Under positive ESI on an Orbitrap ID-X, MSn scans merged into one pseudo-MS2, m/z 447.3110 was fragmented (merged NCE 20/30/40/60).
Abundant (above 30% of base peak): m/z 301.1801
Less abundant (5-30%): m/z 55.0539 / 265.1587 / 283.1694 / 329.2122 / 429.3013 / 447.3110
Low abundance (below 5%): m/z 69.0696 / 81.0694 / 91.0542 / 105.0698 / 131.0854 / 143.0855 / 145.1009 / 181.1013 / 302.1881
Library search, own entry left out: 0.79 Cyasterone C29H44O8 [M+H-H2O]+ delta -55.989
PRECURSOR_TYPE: [M+H-H2O]+
Possible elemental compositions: C23H41ClN8 (0.0 ppm), C27H44O6 (+1.1 ppm), C21H45FN6S2 (+2.5 ppm), C22H46Cl2N6 (-3.9 ppm); 28 CHNOPSFCl formulas within 5 ppm
What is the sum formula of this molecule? C27H44O6
Q: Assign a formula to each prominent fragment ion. 429.3013 C27H41O4+, 329.2122 C21H29O3+, 301.1801 C19H25O3+, 283.1694 C19H23O2+, 265.1587 C19H21O+, 91.0542 C7H7+, 81.0694 C6H9+, 55.0539 C4H7+
Any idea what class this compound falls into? Lipids and lipid-like molecules / Steroids and steroid derivatives
Biosynthetic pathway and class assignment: Terpenoids > Steroids
What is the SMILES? CC(C)CCC(O)C(C)(O)C1CCC2(O)C3=CC(=O)C4CC(O)C(O)CC4(C)C3CCC12C
Exam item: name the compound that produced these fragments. Ponasterone A
Known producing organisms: Taxus cuspidata, Taxus brevifolia, Pteridium aquilinum and others
